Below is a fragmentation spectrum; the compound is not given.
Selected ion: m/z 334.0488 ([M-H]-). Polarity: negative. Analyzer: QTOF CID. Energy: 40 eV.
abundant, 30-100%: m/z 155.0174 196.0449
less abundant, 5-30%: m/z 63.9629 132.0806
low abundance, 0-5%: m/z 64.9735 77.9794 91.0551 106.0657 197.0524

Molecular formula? C12H12F3N3O3S. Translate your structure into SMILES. Cc1ccc(S(=O)(=O)NC(C)c2nc(C(F)(F)F)no2)cc1.
